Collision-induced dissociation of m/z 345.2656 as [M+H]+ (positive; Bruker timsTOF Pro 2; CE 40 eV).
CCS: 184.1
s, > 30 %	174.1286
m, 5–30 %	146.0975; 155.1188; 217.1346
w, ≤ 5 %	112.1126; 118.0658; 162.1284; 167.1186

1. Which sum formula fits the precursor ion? C20H33N4O+
2. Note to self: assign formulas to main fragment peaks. 217.1346 C13H17N2O+; 174.1286 C12H16N+; 162.1284 C11H16N+; 155.1188 C8H15N2O+; 146.0975 C10H12N+
3. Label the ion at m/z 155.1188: C8H15N2O+
4. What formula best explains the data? C20H32N4O
5. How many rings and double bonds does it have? 7
6. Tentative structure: NCCC1CCCN(C(=O)NCc2ccccc2N2CCCCC2)C1
